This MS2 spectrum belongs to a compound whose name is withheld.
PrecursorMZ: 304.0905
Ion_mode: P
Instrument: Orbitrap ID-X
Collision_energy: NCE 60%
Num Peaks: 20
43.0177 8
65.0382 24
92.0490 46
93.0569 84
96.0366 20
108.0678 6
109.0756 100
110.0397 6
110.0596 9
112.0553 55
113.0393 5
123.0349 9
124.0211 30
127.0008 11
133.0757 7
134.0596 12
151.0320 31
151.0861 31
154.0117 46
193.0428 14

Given [M+H]+, one obtains M = 304.0905 - 1.0073 = 303.0832 Da.
26 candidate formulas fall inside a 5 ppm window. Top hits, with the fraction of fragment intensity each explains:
C12H12F3N3O3 +0.5 ppm, 78%
C8H11F2N9S +2.0 ppm, 86%
C15H14FN3OS -3.1 ppm, 100%
C15H11F2N3O2 +4.3 ppm, 76%
The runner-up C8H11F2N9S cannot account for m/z 134.0596, which C15H14FN3OS explains as C8H8NO+.
C15H14FN3OS (-3.1 ppm, RDBE 10) gives the best fit to the product ions.
Identify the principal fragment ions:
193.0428 C9H9N2OS+, loss of C6H6FN
154.0117 C7H5FNS+, loss of C8H10N2O
151.0861 C8H11N2O+, loss of C7H4FNS
151.0320 C7H7N2S+, loss of C8H8FNO
112.0553 C6H7FN+, loss of C9H8N2OS
109.0756 C6H9N2+, loss of C9H6FNOS
96.0366 C6H5F+, loss of C9H10N3OS
93.0569 C6H7N+, loss of C9H8FN2OS
92.0490 C6H6N+, loss of C9H9FN2OS
Structural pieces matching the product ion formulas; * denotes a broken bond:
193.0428 *C(=S)Nc1ccc(NC(C)=O)cc1
154.0117 *C(=S)Nc1ccc(F)cc1
151.0861 *Nc1ccc(NC(C)=O)cc1
112.0553 *Nc1ccc(F)cc1
Formula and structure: C15H14FN3OS; CC(=O)Nc1ccc(NC(=S)Nc2ccc(F)cc2)cc1
